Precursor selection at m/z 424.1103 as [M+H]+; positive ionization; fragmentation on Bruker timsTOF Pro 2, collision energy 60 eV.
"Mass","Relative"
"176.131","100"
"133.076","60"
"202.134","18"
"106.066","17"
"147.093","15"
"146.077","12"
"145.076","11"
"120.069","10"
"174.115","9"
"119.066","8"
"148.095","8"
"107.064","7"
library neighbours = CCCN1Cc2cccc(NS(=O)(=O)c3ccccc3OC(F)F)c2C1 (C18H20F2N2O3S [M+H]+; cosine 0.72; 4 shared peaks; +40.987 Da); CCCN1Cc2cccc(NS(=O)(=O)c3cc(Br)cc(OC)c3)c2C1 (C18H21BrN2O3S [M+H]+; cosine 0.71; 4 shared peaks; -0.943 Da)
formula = C19H22ClN3O4S
precursor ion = C19H23ClN3O4S+
fragments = 202.134 C12H16N3+; 176.131 C11H16N2+; 133.076 C8H9N2+
smiles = O=S(=O)(Nc1ccc(N2CCCCC2)cc1C(N)=O)c1ccc(OC)c(Cl)c1
name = 2-(3-chloro-4-methoxybenzenesulfonamido)-5-(piperidin-1-yl)benzamide
